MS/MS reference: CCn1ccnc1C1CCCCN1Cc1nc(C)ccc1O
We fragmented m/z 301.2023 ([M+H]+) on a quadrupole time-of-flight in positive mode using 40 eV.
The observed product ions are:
strong (>30%): 122.0607 [C7H8NO+] 84.0815 [C5H10N+] 205.1345 [C12H17N2O+]
medium (5-30%): 94.0661 [C6H8N+] 97.0769 [C5H9N2+]
